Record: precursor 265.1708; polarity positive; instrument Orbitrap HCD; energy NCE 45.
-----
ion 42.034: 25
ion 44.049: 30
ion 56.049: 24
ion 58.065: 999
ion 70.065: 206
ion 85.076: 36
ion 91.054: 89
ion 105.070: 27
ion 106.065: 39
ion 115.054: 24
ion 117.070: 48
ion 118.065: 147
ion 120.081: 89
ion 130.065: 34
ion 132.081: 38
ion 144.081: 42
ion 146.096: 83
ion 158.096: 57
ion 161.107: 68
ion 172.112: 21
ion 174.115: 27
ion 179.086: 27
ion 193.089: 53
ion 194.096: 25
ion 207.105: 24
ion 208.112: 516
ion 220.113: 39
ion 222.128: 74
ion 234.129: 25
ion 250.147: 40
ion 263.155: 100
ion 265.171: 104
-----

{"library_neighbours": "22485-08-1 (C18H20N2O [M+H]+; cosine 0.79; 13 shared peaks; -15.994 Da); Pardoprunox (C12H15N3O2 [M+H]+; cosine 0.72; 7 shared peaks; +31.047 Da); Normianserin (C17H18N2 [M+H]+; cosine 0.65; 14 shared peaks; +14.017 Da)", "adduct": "[M+H]+", "formula": "C18H20N2", "precursor_ion": "C18H21N2+", "fragments": "208.112 C15H14N+, 118.065 C8H8N+, 91.054 C7H7+, 70.065 C4H8N+, 58.065 C3H8N+", "diagnostic_ions": "91.054 = benzyl/tropylium", "name": "mianserin", "smiles": "CN1CCN2c3ccccc3Cc3ccccc3C2C1"}
